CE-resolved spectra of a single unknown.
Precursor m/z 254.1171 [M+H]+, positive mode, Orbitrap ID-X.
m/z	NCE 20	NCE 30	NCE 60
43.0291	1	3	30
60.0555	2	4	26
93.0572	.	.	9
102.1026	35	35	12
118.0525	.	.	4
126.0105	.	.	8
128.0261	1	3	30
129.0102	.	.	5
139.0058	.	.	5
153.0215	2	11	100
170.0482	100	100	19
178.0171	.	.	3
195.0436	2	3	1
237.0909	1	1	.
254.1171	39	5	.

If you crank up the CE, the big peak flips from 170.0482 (C7H9ClN3+) to 153.0215 (C7H6ClN2+).
Annotated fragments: 170.0482 C7H9ClN3+; 153.0215 C7H6ClN2+; 128.0261 C6H7ClN+; 60.0555 CH6N3+; 43.0291 CH3N2+. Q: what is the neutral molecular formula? C11H16ClN5. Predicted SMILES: CC(C)N=C(N)N=C(N)Nc1ccc(Cl)cc1. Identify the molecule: chlorguanide.
